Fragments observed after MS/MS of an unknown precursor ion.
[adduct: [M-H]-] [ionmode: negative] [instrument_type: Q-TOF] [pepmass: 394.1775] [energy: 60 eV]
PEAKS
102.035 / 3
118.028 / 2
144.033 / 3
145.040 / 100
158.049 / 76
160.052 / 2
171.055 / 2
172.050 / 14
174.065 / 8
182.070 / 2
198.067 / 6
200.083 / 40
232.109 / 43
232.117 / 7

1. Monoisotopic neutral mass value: 395.1845
2. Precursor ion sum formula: C22H24N3O4-
3. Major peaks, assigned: 232.109 C12H14N3O2-; 158.049 C9H6N2O-; 145.040 C8H5N2O-
4. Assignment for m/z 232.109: C12H14N3O2-
5. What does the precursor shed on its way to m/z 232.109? C10H10O2
6. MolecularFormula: C22H25N3O4
7. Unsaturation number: 12
8. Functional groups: amide, methoxy, benzene ring, pyrimidine
9. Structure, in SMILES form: COCCN(Cc1nc2ccccc2c(=O)[nH]1)C(=O)Cc1cc(C)ccc1OC
10. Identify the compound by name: 2-(2-methoxy-5-methylphenyl)-N-(2-methoxyethyl)-N-[(4-oxo-3,4-dihydroquinazolin-2-yl)methyl]acetamide
